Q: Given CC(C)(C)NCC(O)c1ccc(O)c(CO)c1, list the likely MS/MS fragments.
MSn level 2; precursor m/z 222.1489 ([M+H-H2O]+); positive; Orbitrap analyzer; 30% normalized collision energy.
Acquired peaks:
{"m_z": [57.070,121.064,130.065,133.052,148.075,166.086], "intensity": [7,4,3,3,100,5], "assignment": ["C4H9+","C8H9O+","C9H8N+","C8H7NO+","C9H10NO+","C9H12NO2+"]}
